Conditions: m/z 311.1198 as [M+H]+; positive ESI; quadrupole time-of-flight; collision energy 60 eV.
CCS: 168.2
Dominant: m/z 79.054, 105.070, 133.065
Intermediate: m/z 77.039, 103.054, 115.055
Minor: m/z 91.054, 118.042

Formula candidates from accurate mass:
C15H16F2N2O3 (-1.2 ppm), C18H15FN2O2 (+2.5 ppm), C8H13F3N8O2 (+3.8 ppm), C13H21F2O4P (-6.5 ppm); 44 CHNOPSFCl formulas within 10 ppm
Deduce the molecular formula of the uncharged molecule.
C18H15FN2O2
Identify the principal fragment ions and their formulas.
133.065 C9H9O+, 105.070 C8H9+, 103.054 C8H7+, 79.054 C6H7+, 77.039 C6H5+
Are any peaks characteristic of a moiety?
91.054 = benzyl/tropylium; 77.039 = phenyl
Anyone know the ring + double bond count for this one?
12
Which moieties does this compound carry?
benzene ring, pyrimidine, aryl fluoride
Any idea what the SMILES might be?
O=c1[nH]c(CCc2ccc3c(c2)CCO3)nc2cc(F)ccc12
